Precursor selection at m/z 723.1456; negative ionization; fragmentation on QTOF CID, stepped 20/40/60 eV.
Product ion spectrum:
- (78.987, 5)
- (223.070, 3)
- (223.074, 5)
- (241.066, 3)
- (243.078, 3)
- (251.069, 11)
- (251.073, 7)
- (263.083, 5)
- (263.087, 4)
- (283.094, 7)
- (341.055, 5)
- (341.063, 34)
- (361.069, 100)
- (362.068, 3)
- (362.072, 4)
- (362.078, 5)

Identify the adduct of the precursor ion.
[2M-H]-
Q: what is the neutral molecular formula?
C11H17F3N2O6S
Which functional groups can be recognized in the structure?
carboxylic acid; amide; sulfonamide; morpholine; trifluoromethyl
Identify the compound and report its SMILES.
CS(=O)(=O)N(CC(=O)O)CC1CN(C(=O)CC(F)(F)F)CCO1
Common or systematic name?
2-(N-{[4-(3,3,3-trifluoropropanoyl)morpholin-2-yl]methyl}methanesulfonamido)acetic acid
